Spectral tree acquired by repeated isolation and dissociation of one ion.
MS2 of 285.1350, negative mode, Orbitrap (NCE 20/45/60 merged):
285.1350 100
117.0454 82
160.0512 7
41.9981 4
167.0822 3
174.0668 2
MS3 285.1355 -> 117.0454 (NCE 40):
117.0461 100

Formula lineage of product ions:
C15H17N4O2- -(C8H12N2O2)-> C7H5N2-
Q: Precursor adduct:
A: [M-H]-
Q: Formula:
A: C15H18N4O2
Q: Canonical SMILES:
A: CNC(=O)C1CCCC1NC(=O)c1ccc2[nH]ccc2n1
